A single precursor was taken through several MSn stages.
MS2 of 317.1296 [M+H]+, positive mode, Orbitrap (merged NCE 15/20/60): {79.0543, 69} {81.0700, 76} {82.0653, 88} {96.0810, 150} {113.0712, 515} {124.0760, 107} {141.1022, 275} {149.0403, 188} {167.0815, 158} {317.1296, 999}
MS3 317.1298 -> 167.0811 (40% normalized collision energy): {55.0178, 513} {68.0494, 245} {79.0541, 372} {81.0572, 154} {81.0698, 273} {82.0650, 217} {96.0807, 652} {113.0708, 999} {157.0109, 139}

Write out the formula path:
C17H18FN2O3+ -(C9H7FO)-> C8H11N2O2+
Question: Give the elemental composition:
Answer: C17H17FN2O3
Question: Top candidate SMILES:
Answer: O=C1CC2(CCN(C(=O)Cc3coc4cc(F)ccc34)C2)CN1
